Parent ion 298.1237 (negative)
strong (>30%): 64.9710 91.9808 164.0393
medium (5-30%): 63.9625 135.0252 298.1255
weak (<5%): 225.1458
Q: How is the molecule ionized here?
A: [M-H]-
Q: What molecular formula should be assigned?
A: C13H21N3O3S
Q: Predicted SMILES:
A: CC1CN(S(=O)(=O)NCC(N)c2ccccc2)CCO1
Q: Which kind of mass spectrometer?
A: Bruker timsTOF Pro 2
Q: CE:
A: 40 eV
Q: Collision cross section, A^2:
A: 171.9
